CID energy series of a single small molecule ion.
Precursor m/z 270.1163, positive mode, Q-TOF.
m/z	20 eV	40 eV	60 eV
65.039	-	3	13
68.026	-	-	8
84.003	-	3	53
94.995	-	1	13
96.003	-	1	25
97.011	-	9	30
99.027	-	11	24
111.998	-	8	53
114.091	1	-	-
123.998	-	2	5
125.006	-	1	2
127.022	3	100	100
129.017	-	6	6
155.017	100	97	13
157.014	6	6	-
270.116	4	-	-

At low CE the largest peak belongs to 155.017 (C7H7O2S+); by high CE, 127.022 (C6H7OS+) is largest.
Q: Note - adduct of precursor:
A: [M+H]+
Q: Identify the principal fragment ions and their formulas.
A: 155.017 C7H7O2S+; 127.022 C6H7OS+; 111.998 C5H4OS+; 99.027 C5H7S+; 97.011 C5H5S+; 96.003 C5H4S+; 94.995 C5H3S+; 84.003 C4H4S+
Q: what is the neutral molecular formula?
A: C13H19NO3S
Q: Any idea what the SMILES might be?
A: COC(=O)c1ccc(CNC2CCCCC2O)s1
